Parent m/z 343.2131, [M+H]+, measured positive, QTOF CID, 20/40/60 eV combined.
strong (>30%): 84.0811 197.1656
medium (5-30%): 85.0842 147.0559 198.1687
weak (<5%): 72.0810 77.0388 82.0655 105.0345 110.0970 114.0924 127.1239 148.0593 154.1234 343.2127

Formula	C19H26N4O2
Precursor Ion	C19H27N4O2+
Diagnostic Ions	84.0811 = tetrahydropyridinium (piperidine type); 77.0388 = phenyl
Groups	amide, secondary amine, benzene ring, piperidine
Name	2-methyl-1-(4-{[1-(5-phenyl-1,3,4-oxadiazol-2-yl)ethyl]amino}piperidin-1-yl)propan-1-one
Smiles	CC(C)C(=O)N1CCC(NC(C)c2nnc(-c3ccccc3)o2)CC1
